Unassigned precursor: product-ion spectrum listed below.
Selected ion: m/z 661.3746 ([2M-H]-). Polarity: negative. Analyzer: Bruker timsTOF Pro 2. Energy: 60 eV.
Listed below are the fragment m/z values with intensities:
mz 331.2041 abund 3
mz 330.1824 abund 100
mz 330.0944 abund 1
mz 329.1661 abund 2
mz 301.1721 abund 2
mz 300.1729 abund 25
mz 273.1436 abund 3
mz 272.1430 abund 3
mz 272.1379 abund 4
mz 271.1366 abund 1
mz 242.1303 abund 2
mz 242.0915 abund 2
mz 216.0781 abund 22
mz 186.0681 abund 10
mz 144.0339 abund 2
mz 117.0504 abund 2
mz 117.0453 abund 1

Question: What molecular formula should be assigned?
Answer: C18H25N3O3
Question: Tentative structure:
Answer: CCC1(CC)C(NC(=O)c2ccc3[nH]c(CO)nc3c2)CC1OC
